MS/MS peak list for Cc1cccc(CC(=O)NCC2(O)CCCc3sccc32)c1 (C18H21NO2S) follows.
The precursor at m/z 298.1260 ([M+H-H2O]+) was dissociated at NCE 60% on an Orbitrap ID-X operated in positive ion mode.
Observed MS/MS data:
149.042 100 C9H9S+
105.070 78 C8H9+
115.054 25 C9H7+
134.018 15 C8H6S+
116.062 5 C9H8+
166.068 4 C9H12NS+
79.054 2 C6H7+
